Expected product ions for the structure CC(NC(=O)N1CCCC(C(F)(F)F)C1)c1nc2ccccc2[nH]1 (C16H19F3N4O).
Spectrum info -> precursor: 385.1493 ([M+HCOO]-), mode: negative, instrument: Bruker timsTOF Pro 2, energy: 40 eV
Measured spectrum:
143.0608 (100, C9H7N2-), 156.0694 (7), 160.0863 (6, C9H10N3-), 186.0643 (6)
Ion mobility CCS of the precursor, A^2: 257.6
